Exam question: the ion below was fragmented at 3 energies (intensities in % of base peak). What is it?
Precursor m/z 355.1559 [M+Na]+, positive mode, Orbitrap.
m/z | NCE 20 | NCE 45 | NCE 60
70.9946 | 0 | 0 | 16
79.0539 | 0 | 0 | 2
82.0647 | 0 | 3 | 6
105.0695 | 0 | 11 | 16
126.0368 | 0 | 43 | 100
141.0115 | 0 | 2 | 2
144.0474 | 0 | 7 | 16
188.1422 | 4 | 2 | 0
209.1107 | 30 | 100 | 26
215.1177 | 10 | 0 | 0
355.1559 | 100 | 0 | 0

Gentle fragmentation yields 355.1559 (C17H24N4NaOS+) as the main ion, while stronger fragmentation makes 126.0368 (C6H8NS+) the main ion.
Q: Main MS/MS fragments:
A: 209.1107 C11H17N2S+, 126.0368 C6H8NS+
Q: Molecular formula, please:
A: C17H24N4OS
Q: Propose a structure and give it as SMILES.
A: CCc1nc(CN2CCCCC2c2nnc(C3CCC3)o2)cs1
